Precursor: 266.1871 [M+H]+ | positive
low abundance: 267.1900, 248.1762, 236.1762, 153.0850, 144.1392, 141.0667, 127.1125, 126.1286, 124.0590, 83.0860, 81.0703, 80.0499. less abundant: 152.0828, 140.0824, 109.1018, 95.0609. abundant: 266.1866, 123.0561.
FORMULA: C14H23N3O2
SMILES: CCc1nc(C(=O)NCC2CCOC2C(C)C)c[nH]1
NAME: 2-ethyl-N-{[(2R,3R)-2-(propan-2-yl)oxolan-3-yl]methyl}-1H-imidazole-4-carboxamide
INSTRUMENT: Bruker timsTOF Pro 2
COLLISION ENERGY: 20/40/60 eV combined
CCS: 169.3
